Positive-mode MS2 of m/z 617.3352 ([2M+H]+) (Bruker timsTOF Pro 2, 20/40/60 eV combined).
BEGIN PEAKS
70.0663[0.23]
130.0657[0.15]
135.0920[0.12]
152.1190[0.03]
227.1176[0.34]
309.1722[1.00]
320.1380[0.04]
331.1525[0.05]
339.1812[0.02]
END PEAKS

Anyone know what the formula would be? C18H20N4O
What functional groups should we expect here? amide; benzene ring; indole; pyrrolidine; pyrazole
Enter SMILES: Cn1cc(C2CCCN2C(=O)Cc2c[nH]c3ccccc23)cn1
